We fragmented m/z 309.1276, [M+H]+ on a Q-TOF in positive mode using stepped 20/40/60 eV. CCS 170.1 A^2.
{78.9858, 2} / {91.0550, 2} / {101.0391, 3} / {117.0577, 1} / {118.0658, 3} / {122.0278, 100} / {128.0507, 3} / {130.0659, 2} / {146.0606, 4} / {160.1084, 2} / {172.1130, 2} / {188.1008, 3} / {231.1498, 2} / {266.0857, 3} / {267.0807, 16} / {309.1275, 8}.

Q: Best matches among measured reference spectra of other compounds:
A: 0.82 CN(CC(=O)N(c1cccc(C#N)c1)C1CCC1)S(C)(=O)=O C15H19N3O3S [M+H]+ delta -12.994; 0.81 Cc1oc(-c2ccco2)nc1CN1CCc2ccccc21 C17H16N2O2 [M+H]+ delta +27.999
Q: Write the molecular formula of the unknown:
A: C15H20N2O3S
Q: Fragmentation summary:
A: 267.0807 C12H15N2O3S+; 146.0606 C9H8NO+; 122.0278 C3H8NO2S+
Q: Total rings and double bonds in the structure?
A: 7
Q: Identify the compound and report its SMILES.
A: C(=O)(CN(C)S(C)(=O)=O)N(c1cccc(C#C)c1)C(C)C
